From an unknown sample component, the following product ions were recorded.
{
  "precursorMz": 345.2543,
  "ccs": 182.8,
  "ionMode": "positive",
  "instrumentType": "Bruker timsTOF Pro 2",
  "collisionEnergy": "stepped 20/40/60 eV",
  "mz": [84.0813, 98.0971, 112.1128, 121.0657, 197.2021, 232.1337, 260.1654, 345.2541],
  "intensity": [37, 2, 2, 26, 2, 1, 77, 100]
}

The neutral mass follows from [M+H]+ as 345.2543 - 1.0073 = 344.2470 Da.
Against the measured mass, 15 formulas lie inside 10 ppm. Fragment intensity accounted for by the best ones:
C21H32N2O2 +1.9 ppm, 100%
C16H33ClN6 +4.4 ppm, 100%
C14H29FN8O +6.4 ppm, 100%
C17H28N8 +9.7 ppm, 82%
C21H32N2O2 or C16H33ClN6? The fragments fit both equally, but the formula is C21H32N2O2 (+1.9 ppm, RDBE 7).
With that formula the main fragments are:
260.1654 C16H22NO2+, loss of piperidine (C5H11N)
121.0657 C8H9O+, loss of C13H24N2O; methoxybenzyl
84.0813 C5H10N+, loss of C16H23NO2; tetrahydropyridinium (piperidine type)
Everything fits COc1ccc(CC(=O)N2CCCCC2CCN2CCCCC2)cc1, a C21H32N2O2 molecule.
